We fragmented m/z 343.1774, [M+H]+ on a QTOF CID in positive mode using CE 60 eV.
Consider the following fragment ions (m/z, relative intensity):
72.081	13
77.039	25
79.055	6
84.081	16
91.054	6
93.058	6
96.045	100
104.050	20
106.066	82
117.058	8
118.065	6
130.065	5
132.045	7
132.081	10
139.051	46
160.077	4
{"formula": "C18H22N4O3", "smiles": "CCN(C(=O)NCc1cc(C)on1)C1CCN(c2ccccc2)C1=O"}
